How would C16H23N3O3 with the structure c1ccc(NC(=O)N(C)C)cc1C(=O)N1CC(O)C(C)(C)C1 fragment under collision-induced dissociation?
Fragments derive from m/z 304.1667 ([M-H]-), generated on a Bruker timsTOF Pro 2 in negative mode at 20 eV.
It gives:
strong (>30%): 203.046 [C10H7N2O3-] 259.109 [C14H15N2O3-] 304.167 [C16H22N3O3-]
medium (5-30%): 146.025 [C8H4NO2-] 241.098 [C14H13N2O2-]
weak (<5%): 187.051 [C10H7N2O2-]
